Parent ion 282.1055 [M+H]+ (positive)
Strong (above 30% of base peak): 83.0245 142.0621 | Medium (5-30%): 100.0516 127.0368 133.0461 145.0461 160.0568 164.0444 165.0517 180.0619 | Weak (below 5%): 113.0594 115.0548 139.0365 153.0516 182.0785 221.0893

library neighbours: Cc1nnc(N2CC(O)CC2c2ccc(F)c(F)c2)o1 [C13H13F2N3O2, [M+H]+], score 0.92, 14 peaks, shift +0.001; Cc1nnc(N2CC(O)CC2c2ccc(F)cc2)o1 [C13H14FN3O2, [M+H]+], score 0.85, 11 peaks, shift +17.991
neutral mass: 281.0976
formula: C13H13F2N3O2
smiles: Cc1nnc(N2CC(O)CC2c2cc(F)ccc2F)o1
name: 5-(2,5-difluorophenyl)-1-(5-methyl-1,3,4-oxadiazol-2-yl)pyrrolidin-3-ol
instrument: Bruker timsTOF Pro 2
collision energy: 40 eV
ccs: 158.3
